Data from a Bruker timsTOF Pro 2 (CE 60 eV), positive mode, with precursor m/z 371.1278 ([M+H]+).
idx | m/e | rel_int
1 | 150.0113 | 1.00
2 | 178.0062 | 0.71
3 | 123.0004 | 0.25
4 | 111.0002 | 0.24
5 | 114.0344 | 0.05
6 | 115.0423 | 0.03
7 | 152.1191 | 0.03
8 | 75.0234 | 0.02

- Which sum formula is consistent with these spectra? C19H19ClN4O2
- Identify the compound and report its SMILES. Cc1onc(-c2ccccc2Cl)c1C(=O)Nc1cc(C2CCCC2)[nH]n1
